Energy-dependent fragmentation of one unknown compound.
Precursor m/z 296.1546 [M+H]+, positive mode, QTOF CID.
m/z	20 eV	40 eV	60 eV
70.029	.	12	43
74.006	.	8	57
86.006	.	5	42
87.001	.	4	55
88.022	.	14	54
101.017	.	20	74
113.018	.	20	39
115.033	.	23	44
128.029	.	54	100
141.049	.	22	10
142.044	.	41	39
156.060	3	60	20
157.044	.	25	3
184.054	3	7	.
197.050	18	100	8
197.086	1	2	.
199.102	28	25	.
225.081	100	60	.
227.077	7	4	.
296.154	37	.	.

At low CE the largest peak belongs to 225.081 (C9H13N4OS+); by high CE, 128.029 (C4H6N3S+) is largest.
1. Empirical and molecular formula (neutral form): C13H21N5OS
2. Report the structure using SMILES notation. Cc1nsc(N2CCCN(C(=O)NC3CC3C)CC2)n1
